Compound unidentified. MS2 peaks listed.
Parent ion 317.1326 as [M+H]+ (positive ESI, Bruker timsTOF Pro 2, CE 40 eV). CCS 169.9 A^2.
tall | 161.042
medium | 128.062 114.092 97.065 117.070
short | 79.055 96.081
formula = C17H20N2O2S
smiles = O1C2CCC1C(NC(=O)NC(C)c1csc3ccccc13)C2
